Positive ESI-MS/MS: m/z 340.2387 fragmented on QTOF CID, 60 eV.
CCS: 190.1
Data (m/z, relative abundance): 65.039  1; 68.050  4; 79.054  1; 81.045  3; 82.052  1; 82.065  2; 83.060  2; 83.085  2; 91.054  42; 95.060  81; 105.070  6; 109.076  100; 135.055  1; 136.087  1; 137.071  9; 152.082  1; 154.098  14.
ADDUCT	[M+H]+
FORMULA	C21H29N3O
GROUPS	amide; benzene ring; imidazole
NAME	N-(2-cyclohexyl-1-phenylethyl)-3-(1-methyl-1H-imidazol-5-yl)propanamide
SMILES	Cn1cncc1CCC(=O)NC(CC1CCCCC1)c1ccccc1
